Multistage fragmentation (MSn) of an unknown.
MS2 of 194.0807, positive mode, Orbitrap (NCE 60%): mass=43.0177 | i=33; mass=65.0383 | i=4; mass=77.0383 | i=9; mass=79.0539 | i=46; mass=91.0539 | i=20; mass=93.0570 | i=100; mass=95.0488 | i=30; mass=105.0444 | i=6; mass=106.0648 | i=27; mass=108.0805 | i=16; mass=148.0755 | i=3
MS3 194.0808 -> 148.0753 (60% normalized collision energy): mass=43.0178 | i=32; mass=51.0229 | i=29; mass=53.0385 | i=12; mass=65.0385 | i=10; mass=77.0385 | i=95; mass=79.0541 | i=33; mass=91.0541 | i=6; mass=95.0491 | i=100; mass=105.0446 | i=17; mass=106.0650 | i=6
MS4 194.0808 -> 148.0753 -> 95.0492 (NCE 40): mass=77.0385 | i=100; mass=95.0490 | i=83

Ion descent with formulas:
C10H12NO3+ -(CH2O2)-> C9H10NO+ -(C3H3N)-> C6H7O+
adduct: [M+H]+
formula: C10H11NO3
smiles: CC(=O)Nc1cc(C(=O)O)ccc1C
name: 3-acetamido-4-methylbenzoic acid
